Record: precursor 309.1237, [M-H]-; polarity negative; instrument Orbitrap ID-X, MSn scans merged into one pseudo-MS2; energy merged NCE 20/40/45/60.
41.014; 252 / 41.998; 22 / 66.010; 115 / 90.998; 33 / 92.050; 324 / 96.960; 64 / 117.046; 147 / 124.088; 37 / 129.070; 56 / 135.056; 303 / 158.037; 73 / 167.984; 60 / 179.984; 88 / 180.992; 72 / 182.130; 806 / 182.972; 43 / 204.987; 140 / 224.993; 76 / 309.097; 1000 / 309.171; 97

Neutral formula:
C18H18N2O3
Do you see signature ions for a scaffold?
41.998 = cyanate
Groups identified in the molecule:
amide; benzene ring
Chemical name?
N-(4-carbamoylphenyl)-6-methyl-3,4-dihydro-2H-1-benzopyran-2-carboxamide
Suggested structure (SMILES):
N(C(=O)C1CCc2cc(C)ccc2O1)c1ccc(C(N)=O)cc1
